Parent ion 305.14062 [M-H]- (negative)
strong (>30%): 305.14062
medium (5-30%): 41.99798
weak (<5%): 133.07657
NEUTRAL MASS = 306.1481
CANDIDATE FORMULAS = C10H19F5N4O (0.0 ppm), C18H18N4O (-0.5 ppm), C10H20ClFN8 (-1.5 ppm), C12H23ClF4N2 (-2.3 ppm); 14 CHNOPSFCl formulas within 5 ppm
FORMULA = C18H18N4O
GROUPS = amide, benzene ring, pyridine, indole
SMILES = O=C(Cc1c[nH]c2ccccc12)NC1CN(c2ccccn2)C1
NAME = 2-(1H-indol-3-yl)-N-[1-(pyridin-2-yl)azetidin-3-yl]acetamide
INSTRUMENT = Orbitrap ID-X
COLLISION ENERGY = NCE 20
